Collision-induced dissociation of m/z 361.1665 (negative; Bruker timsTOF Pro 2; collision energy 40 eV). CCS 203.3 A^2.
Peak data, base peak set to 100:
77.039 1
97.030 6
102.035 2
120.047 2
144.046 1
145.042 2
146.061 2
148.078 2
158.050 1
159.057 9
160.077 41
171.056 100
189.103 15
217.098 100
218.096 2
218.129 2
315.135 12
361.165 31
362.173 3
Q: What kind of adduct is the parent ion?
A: [M-H]-
Q: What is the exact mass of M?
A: 362.1743
Q: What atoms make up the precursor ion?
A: C21H21N4O2-
Q: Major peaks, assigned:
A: 189.103 C11H13N2O-, 171.056 C10H7N2O-, 160.077 C10H10NO-, 159.057 C9H7N2O-
Q: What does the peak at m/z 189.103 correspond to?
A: C11H13N2O-
Q: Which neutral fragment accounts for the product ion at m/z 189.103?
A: C10H8N2O
Q: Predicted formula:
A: C21H22N4O2
Q: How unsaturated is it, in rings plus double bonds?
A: 13
Q: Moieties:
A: amide; tertiary amine; benzene ring; piperazine; pyrimidine
Q: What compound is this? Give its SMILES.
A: O=C(c1ccccc1)N1CCN(CCc2nc3ccccc3c(=O)[nH]2)CC1
